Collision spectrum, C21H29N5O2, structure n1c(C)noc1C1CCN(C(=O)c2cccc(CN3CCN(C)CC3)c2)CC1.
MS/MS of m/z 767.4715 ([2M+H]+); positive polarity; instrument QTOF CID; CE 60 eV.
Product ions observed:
-----
384.241: 100 "C21H30N5O2+"
217.134: 23 "C13H17N2O+"
119.049: 11 "C8H7O+"
99.093: 4 "C5H11N2+"
100.101: 4 "C5H12N2+"
284.139: 4 "C16H18N3O2+"
174.091: 2 "C11H12NO+"
-----
